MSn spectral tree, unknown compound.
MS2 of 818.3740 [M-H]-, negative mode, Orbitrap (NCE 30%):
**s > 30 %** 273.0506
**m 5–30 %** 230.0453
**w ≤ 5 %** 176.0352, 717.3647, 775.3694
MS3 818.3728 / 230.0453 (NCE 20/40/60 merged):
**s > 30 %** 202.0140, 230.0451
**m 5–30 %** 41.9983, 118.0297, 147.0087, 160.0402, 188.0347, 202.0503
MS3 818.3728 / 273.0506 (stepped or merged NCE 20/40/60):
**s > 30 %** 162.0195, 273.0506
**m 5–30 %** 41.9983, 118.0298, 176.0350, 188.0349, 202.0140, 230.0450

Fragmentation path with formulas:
C42H48N11O7-, minus C30H40N10O3 gives C12H8NO4-
C42H48N11O7-, minus C29H39N9O2 gives C13H9N2O5-
- What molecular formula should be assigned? C42H49N11O7
- Give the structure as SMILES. CN(C)C(=O)c1cc2cnc(Nc3ccc(N4CCN(CCCCNC(=O)COc5cccc6c5C(=O)N(C5CCC(=O)NC5=O)C6=O)CC4)cn3)nc2n1C1CCCC1
- Which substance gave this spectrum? BSJ-04-132
